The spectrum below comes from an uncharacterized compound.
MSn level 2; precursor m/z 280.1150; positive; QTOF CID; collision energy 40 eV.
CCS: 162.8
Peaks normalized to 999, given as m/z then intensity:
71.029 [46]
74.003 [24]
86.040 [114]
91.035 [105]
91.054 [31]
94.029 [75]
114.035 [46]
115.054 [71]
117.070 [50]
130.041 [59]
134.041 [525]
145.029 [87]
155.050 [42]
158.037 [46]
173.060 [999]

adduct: [M+H]+
precursor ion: C15H16F2NO2+
fragments: 173.060 C11H9O2+; 145.029 C9H5O2+; 134.041 C5H6F2NO+; 91.035 C4H5F2+; 86.040 C4H5FN+
formula: C15H15F2NO2
rdbe: 8
groups: amide, benzene ring, pyrrolidine, furan
smiles: CCc1ccc2occ(C(=O)N3CC(F)C(F)C3)c2c1
